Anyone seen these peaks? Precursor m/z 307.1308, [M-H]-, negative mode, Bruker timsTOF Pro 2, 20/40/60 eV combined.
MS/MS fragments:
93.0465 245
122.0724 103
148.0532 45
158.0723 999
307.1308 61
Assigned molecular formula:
C16H16N6O
PRECURSOR_FORMULA:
C16H15N6O-
What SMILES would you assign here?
Cc1c(C(=O)NC2(c3ncc[nH]3)CC2)cnn1-c1ccccn1
Name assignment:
N-[1-(1H-imidazol-2-yl)cyclopropyl]-5-methyl-1-(pyridin-2-yl)-1H-pyrazole-4-carboxamide
